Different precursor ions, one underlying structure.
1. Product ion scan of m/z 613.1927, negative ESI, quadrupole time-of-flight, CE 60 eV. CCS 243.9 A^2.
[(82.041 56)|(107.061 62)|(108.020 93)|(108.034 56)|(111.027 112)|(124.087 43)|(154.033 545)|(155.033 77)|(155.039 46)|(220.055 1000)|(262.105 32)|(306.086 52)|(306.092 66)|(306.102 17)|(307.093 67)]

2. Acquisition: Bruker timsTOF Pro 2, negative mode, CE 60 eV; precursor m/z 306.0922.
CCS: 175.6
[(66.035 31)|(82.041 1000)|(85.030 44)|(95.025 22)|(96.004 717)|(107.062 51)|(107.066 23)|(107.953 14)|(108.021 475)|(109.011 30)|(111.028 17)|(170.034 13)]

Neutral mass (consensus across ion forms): 307.1000 from 613.1927 as [2M-H]-, 307.0995 from 306.0922 as [M-H]-
Q: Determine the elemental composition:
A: C14H17N3O3S
Q: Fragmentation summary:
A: from the [M-H]- precursor, 108.021 C4H2N3O-; 107.062 C6H7N2-; 96.004 C5H4S-; 85.030 C4H5O2-; 82.041 C3H4N3-
Q: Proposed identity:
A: 2-methyl-2-{3-[2-(thiophen-2-yl)propanamido]-1H-pyrazol-1-yl}propanoic acid
Q: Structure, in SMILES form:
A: c1csc(C(C)C(=O)Nc2ccn(C(C)(C)C(=O)O)n2)c1
